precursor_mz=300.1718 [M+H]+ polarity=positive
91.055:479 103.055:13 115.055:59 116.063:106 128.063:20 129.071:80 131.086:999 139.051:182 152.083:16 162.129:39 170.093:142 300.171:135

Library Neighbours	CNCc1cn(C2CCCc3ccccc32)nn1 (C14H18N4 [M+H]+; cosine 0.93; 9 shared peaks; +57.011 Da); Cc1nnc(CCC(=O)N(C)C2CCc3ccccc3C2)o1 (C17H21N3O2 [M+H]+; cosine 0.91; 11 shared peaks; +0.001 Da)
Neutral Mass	299.1634
Candidate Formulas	C11H27Cl2N5 (+0.6 ppm), C9H23ClFN7O (+2.9 ppm), C17H21N3O2 (+3.8 ppm), C14H25N3O2S (-7.4 ppm), C10H18FN9O (+9.0 ppm); 22 CHNOPSFCl formulas within 10 ppm
Formula	C17H21N3O2
Fragments	170.093 C7H12N3O2+; 139.051 C6H7N2O2+; 131.086 C10H11+; 116.063 C9H8+; 91.055 C7H7+
Diagnostic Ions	91.055 = benzyl/tropylium
Groups	amide, benzene ring
Smiles	Cc1noc(CCC(=O)N(C)C2CCc3ccccc3C2)n1
Instrument	Bruker timsTOF Pro 2
Collision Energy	stepped 20/40/60 eV
Ccs	175.7
